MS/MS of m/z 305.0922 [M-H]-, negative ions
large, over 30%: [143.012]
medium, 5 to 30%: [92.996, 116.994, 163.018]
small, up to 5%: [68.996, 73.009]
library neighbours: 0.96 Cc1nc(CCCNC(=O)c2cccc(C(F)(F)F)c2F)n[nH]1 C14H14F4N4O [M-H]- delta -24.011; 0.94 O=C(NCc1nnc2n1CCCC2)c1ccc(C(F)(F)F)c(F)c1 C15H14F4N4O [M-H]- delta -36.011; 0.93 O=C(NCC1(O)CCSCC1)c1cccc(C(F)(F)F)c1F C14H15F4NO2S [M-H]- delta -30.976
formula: C13H14F4N2O2
fragments: 163.018 C7H3F4-, 143.012 C7H2F3-, 73.009 C6H-
rdbe: 6
smiles: COC1CNCC1NC(=O)c1cccc(C(F)(F)F)c1F
instrument: Bruker timsTOF Pro 2
collision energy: 60 eV
ccs: 164.8
